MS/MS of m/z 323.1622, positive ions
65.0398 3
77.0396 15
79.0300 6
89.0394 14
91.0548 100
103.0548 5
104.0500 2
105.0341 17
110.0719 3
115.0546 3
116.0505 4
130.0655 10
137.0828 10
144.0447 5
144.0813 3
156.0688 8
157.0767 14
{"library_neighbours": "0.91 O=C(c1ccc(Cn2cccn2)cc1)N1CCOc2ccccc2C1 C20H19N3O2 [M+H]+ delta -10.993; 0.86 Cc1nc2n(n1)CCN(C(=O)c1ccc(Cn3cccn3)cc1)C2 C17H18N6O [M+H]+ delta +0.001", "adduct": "[M+H]+", "neutral_mass": "322.1542", "formula": "C17H18N6O", "precursor_ion": "C17H19N6O+", "smiles": "Cc1nnc2n1CCN(C(=O)c1ccc(Cn3cccn3)cc1)C2", "instrument": "Bruker timsTOF Pro 2", "collision_energy": "60 eV", "ccs": "170.2"}
